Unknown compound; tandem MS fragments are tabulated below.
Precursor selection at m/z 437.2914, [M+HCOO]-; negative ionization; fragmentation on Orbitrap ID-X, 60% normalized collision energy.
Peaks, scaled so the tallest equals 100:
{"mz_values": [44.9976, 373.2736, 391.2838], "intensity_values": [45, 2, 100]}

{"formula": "C24H40O4", "groups": "carboxylic acid, alcohol, steroid-type tetracycle", "smiles": "C12CC(O)CCC1(C)C1CCC3(C)C(C(C)CCC(=O)O)CCC3C1CC2O", "name": "Hyodeoxycholic acid", "reported_from": "Mus musculus, Ginkgo biloba"}
